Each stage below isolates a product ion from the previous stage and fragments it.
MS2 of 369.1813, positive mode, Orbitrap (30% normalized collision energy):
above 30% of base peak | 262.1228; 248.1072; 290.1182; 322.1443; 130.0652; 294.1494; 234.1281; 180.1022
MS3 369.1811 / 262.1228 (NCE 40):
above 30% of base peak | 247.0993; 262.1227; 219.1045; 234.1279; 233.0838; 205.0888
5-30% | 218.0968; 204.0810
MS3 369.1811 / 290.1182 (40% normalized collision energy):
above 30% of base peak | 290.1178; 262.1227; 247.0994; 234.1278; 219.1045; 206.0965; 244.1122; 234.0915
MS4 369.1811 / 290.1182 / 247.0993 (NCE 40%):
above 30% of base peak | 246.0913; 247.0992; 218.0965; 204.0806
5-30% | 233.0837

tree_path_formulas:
C21H25N2O4+, minus C3H9NO3 gives C18H16NO+
C21H25N2O4+, minus C2H9NO2 gives C19H16NO2+, minus C2H3O gives C17H13NO+
Question: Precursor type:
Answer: [M+H]+
Question: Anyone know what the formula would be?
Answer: C21H24N2O4
Question: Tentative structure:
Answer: O(C)C(=O)C1C2CC(=O)c3[nH]c4ccccc4c3CC1[N+](C)([O-])CC2=CC
